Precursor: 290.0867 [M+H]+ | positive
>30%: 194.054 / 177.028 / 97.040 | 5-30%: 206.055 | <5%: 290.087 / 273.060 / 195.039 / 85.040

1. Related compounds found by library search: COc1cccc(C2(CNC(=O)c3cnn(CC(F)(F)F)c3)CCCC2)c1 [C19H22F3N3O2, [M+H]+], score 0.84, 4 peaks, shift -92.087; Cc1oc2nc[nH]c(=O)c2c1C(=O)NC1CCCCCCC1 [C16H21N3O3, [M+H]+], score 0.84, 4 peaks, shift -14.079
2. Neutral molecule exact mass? 289.0787
3. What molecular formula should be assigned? C10H10F3N5O2
4. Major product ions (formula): 206.055 C7H7F3N3O+; 194.054 C6H7F3N3O+; 177.028 C6H4F3N2O+
5. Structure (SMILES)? O=C(NCc1c[nH]c(=O)[nH]1)c1ccn(CC(F)(F)F)n1
6. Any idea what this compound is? N-[(2-oxo-2,3-dihydro-1H-imidazol-4-yl)methyl]-1-(2,2,2-trifluoroethyl)-1H-pyrazole-3-carboxamide
7. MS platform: Bruker timsTOF Pro 2
8. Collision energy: 20 eV
9. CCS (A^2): 166.9
